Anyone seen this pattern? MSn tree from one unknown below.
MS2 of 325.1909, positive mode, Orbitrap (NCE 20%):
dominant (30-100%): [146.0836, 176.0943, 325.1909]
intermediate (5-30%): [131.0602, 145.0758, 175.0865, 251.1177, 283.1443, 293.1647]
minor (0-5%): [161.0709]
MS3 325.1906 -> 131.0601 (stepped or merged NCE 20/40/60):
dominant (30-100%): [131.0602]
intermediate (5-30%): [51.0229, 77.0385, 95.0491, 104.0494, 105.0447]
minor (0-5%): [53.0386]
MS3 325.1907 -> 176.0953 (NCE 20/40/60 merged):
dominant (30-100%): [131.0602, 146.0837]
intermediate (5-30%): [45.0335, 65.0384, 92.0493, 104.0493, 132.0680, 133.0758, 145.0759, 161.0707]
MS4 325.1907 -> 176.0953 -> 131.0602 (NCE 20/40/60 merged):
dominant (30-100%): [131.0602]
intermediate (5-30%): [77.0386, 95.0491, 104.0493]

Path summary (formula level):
C20H25N2O2+ -(C12H18O2)-> C8H7N2+
C20H25N2O2+ -(C10H13O)-> C10H12N2O+ -(C2H5O)-> C8H7N2+
1. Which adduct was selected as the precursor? [M+H]+
2. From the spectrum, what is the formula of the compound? C20H24N2O2
3. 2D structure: COCn1c(COc2cc(C)ccc2C(C)C)nc2ccccc21
4. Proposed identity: 2-[(2-isopropyl-5-methylphenoxy)methyl]-1-(methoxymethyl)-1H-benzimidazole
